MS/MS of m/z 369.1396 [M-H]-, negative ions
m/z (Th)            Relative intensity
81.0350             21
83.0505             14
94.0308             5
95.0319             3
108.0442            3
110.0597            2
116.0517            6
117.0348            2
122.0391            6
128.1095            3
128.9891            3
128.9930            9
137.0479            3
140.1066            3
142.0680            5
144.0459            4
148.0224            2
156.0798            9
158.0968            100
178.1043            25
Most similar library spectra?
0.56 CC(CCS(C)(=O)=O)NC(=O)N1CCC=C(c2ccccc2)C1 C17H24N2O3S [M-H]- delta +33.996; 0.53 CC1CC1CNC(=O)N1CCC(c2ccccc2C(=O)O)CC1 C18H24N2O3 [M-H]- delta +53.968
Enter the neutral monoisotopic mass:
370.1459
What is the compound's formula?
C18H24ClFN2O3
For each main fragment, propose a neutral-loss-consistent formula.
178.1043 C11H13FN-, 158.0968 C11H12N-, 128.9930 C6H3ClF-, 108.0442 C6H6NO-, 83.0505 C5H7O-, 81.0350 C5H5O-
In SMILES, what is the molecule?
CC(C)CN(Cc1ccc(F)c(Cl)c1)C(=O)C1CCC(C(=O)O)NC1
Molecule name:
5-{[(3-chloro-4-fluorophenyl)methyl](2-methylpropyl)carbamoyl}piperidine-2-carboxylic acid
Which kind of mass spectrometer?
Bruker timsTOF Pro 2
CE:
60 eV
Collision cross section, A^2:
189.1
